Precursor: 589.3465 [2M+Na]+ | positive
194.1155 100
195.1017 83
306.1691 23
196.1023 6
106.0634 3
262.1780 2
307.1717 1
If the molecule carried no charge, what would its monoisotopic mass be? 283.1784. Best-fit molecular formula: C15H25NO4. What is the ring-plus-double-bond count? 4. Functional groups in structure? carboxylic acid; amide. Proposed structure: C1CC(C)CCC1OCC(=O)NC(C)(C(=O)O)C1CC1. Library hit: 2-cyclopropyl-2-{2-[(4-methylcyclohexyl)oxy]acetamido}propanoic acid. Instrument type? Bruker timsTOF Pro 2. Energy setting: 60 eV. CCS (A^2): 253.4.
